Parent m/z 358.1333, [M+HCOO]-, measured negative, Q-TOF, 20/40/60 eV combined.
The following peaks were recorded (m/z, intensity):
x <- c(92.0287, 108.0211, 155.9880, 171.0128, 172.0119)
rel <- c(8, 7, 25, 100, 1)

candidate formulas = C15H23NO4S (+1.0 ppm), C8H23N7O2S2 (-1.2 ppm), C10H24ClN5O2S (+3.7 ppm), C12H21F2NO6 (+4.5 ppm), C14H26Cl2FNO (-7.8 ppm); 33 CHNOPSFCl formulas within 10 ppm
formula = C15H23NO4S
fragments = 171.0128 C7H7O3S-, 155.9880 C6H4O3S-
smiles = CCC(C)(C)C(=O)NCCOc1ccc(S(C)(=O)=O)cc1
